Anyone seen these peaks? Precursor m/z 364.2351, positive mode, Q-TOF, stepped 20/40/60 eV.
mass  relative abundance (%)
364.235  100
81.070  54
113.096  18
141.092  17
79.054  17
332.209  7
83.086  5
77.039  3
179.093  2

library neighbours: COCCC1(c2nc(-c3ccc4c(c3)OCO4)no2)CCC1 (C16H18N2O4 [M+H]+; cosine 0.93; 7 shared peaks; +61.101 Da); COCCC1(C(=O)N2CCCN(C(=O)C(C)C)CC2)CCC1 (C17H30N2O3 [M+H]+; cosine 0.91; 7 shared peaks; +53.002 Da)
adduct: [M+H]+
neutral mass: 363.2270
candidate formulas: C18H29N5O3 (+2.2 ppm), C12H30N9O2P (+5.0 ppm), C17H33NO7 (+5.8 ppm); 20 CHNOPSFCl formulas within 10 ppm
formula: C18H29N5O3
fragments: 141.092 C8H13O2+; 113.096 C7H13O+; 81.070 C6H9+
groups: amide; methoxy; tertiary amine; pyrrolidine; pyrimidine
smiles: COCCC1(C(=O)N2CCC(N(C)Cc3cc(=O)[nH]c(N)n3)C2)CCC1
